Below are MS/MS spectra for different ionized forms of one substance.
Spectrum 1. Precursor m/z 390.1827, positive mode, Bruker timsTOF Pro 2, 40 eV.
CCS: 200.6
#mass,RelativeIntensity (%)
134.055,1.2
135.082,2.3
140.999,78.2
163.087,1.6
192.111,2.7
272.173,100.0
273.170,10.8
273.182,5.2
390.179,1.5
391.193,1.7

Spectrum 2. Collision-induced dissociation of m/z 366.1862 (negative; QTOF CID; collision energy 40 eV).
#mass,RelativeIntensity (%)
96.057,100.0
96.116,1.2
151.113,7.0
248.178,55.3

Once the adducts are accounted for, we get 367.1935 from 390.1827 as [M+Na]+; 367.1935 from 366.1862 as [M-H]-.
{"formula": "C18H29N3O3S", "fragments": "from the [M+Na]+ precursor, 272.173 C14H23N3NaO+, 140.999 C4H6NaO2S+", "name": "4-cyclohexyl-N-[1-(1,1-dioxo-1lambda6-thiolan-3-yl)-3-methyl-1H-pyrazol-5-yl]butanamide", "smiles": "Cc1cc(NC(=O)CCCC2CCCCC2)n(C2CCS(=O)(=O)C2)n1"}
